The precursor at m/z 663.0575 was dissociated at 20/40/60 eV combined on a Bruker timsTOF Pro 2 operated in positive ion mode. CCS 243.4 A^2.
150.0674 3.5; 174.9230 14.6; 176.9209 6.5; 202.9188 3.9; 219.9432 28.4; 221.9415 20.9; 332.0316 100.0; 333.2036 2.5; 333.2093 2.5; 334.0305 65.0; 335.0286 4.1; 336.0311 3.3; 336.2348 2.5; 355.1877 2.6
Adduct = [2M+H]+
Formula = C13H18BrNO2S
Fragments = 332.0316 C13H19BrNO2S+, 219.9432 C6H7BrNOS+
Smiles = O=C(Cc1cscc1Br)NC1CCC(CO)CC1
